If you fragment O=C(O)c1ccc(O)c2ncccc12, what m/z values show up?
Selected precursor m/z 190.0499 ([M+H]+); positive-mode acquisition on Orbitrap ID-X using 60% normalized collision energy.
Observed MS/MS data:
tall:
89.038 91.054 116.049 [C8H6N+] 117.057 [C8H7N+] 118.065 [C8H8N+] 128.049 [C9H6N+] 144.044 [C9H6NO+] 145.052 [C9H7NO+] 146.060 [C9H8NO+]
medium:
77.038 [C6H5+] 95.049 104.049 119.049 126.034 [C9H4N+] 134.060 154.029 [C10H4NO+] 172.039 [C10H6NO2+] 190.050 [C10H8NO3+]
short:
90.046
